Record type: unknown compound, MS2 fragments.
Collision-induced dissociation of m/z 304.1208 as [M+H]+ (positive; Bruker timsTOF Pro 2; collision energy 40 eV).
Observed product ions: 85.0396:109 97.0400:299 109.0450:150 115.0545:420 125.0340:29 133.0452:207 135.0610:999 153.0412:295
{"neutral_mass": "303.1132", "precursor_ion": "C14H15FN5O2+", "fragments": "153.0412 C5H5N4O2+, 135.0610 C9H8F+, 133.0452 C9H6F+, 115.0545 C9H7+, 109.0450 C7H6F+", "diagnostic_ions": "109.0450 = fluorobenzyl", "formula": "C14H14FN5O2", "rdbe": "10", "groups": "amide; benzene ring; aryl fluoride", "smiles": "NC(=O)Cn1cc(C(=O)N2CCC2c2ccccc2F)nn1"}
